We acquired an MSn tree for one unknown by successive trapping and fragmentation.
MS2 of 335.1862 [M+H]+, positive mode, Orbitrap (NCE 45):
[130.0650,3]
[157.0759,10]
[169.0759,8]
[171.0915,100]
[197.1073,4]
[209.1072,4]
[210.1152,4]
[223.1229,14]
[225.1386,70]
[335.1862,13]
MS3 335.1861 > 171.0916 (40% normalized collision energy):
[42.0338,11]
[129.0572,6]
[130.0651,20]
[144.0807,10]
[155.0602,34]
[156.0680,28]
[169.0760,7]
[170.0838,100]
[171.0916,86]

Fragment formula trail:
C20H23N4O+ -(C9H12N2O)-> C11H11N2+
Q: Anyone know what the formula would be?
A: C20H22N4O
Q: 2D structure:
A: Cc1cnc(OCC2CCCN(c3ccnc4ccccc34)C2)nc1
